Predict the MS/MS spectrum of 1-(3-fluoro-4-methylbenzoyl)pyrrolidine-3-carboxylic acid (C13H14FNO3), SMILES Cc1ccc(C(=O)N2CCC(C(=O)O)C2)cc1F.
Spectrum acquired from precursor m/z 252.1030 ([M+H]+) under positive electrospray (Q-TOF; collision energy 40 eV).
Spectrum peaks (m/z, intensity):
83.0301 ... 11
109.0457 ... 93 C7H6F+
137.0412 ... 100 C8H6FO+
CCS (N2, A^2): 154.7
